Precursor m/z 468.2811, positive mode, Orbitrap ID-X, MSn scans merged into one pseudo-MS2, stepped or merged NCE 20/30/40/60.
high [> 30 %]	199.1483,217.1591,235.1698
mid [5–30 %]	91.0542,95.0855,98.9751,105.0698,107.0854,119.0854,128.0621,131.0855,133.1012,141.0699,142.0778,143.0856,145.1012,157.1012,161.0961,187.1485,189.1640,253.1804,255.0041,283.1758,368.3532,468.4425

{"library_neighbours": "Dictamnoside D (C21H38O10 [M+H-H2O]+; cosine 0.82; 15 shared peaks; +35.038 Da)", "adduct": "[M+NH4]+", "formula": "C21H38O10", "fragments": "253.1804 C15H25O3+, 235.1698 C15H23O2+, 217.1591 C15H21O+", "class": "Terpene glycosides", "name": "Atractyloside B", "smiles": "CC(C)(OC1OC(CO)C(O)C(O)C1O)C1CCC(O)(CO)C2CC(O)C(C)(O)C2C1", "reported_from": "Atractylodes lancea, Atractylodes japonica, Atractylodes macrocephala"}
